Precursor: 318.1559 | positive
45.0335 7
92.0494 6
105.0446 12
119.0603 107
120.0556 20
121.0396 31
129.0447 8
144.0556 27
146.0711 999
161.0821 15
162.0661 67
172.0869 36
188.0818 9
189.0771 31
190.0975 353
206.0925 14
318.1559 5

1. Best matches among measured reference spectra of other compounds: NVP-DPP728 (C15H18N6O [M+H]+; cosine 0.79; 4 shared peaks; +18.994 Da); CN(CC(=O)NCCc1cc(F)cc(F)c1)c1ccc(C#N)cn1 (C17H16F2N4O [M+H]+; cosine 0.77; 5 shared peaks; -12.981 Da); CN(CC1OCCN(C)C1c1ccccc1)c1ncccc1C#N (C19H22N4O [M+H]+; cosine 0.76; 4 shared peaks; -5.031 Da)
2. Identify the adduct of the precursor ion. [M+H]+
3. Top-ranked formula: C15H19N5O3
4. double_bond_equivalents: 9
5. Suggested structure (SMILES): CC(C)NC(=O)c1nc(-c2ccnc(N3CCOCC3)c2)no1
6. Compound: 3-[2-(MORPHOLIN-4-YL)PYRIDIN-4-YL]-N-(PROPAN-2-YL)-1,2,4-OXADIAZOLE-5-CARBOXAMIDE
7. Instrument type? Orbitrap ID-X
8. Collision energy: 60% (normalized)
